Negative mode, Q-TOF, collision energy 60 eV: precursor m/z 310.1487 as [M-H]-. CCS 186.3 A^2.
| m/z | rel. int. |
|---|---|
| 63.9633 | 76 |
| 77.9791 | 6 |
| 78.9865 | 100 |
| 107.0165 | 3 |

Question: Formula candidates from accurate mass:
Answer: C16H25NO3S (+1.5 ppm), C12H24F2N3O2P (-4.6 ppm), C10H26N5O2PS (+4.8 ppm), C13H24ClF2N3O (-5.2 ppm), C13H29NO3S2 (-9.4 ppm); 24 CHNOPSFCl formulas within 10 ppm
Question: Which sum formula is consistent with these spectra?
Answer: C16H25NO3S
Question: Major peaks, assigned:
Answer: 78.9865 CH3O2S-; 77.9791 CH2O2S-; 63.9633 O2S-
Question: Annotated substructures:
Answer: amide; sulfone; benzene ring
Question: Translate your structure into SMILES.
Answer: CCS(=O)(=O)CC(=O)NCCCc1ccc(C(C)C)cc1
